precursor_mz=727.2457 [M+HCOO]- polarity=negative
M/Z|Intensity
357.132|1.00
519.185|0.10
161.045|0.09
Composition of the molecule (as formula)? C32H42O16. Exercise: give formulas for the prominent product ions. 519.185 C26H31O11-; 161.045 C6H9O5-. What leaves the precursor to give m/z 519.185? C7H12O7. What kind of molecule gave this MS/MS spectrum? Lignan glycosides. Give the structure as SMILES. COc1cc(C2OCC3C(c4ccc(OC5OC(CO)C(O)C(O)C5O)c(OC)c4)OCC23)ccc1OC1OC(CO)C(O)C(O)C1O. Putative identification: Pinoresinol diglucoside. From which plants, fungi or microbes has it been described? Eucommia ulmoides, Sedum sarmentosum, Eleutherococcus senticosus. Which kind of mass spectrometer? Orbitrap ID-X. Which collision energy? NCE 20.
